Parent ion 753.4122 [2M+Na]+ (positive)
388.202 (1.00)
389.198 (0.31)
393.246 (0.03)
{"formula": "C22H27N3O2", "instrument": "Bruker timsTOF Pro 2", "collision_energy": "40 eV", "ccs": "277.0"}
